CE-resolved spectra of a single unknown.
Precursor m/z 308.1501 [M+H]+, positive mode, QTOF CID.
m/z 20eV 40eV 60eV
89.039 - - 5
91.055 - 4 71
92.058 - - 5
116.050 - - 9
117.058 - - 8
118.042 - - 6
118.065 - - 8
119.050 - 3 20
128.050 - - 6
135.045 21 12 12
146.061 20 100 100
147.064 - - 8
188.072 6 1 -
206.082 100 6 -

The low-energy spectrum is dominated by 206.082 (C11H12NO3+), the high-energy spectrum by 146.061 (C9H8NO+).
- Which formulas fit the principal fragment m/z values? 206.082 C11H12NO3+, 146.061 C9H8NO+, 135.045 C8H7O2+, 119.050 C8H7O+, 91.055 C7H7+
- Proposed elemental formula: C16H21NO5
- Report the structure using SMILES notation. O=C(O)CCNC(=O)c1ccccc1COC1CCOCC1
